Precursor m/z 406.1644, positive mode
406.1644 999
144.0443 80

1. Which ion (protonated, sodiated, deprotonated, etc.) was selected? [M+Na]+
2. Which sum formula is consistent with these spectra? C20H22FN5O2
3. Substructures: amide, benzene ring, pyrazole, aryl fluoride
4. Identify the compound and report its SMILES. CNC(=O)CCCN(C)C(=O)c1cnn(-c2ccccc2F)c1-n1cccc1
5. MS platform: Orbitrap ID-X
6. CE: NCE 20/45/60 merged
